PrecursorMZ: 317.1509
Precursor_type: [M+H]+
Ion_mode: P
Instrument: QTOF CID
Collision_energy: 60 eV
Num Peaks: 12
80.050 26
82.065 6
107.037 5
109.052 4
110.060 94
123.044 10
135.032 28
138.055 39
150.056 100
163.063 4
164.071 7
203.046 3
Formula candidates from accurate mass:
C15H25O5P (-1.1 ppm), C15H17FN6O (-3.7 ppm), C17H20N2O4 (+4.2 ppm), C12H26F2N2OS2 (-5.8 ppm); 45 CHNOPSFCl formulas within 10 ppm
Best-fit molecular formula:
C17H20N2O4
Groups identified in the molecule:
amide; methoxy; benzene ring
SMILES:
CCCc1nc(C(=O)N2CC(C)Oc3ccc(OC)cc32)co1
Compound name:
6-methoxy-2-methyl-4-(2-propyl-1,3-oxazole-4-carbonyl)-3,4-dihydro-2H-1,4-benzoxazine
